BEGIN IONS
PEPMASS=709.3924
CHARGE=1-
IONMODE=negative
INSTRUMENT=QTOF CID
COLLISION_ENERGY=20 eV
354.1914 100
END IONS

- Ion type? [2M-H]-
- Anyone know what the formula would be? C19H25N5O2
